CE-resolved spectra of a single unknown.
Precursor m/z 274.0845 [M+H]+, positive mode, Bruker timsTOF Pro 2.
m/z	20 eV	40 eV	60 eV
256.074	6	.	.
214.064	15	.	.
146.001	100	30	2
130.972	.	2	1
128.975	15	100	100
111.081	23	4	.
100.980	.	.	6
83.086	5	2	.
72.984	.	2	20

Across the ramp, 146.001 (C5H5ClNO2+) is the base peak at the low end and 128.975 (C5H2ClO2+) at the high end.
fragments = 214.064 C10H13ClNO2+, 146.001 C5H5ClNO2+, 128.975 C5H2ClO2+, 111.081 C7H11O+, 72.984 C3H2Cl+
formula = C12H16ClNO4
smiles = CCC(CC)(CC(=O)O)NC(=O)c1ccc(Cl)o1
name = 3-[(5-chlorofuran-2-yl)formamido]-3-ethylpentanoic acid
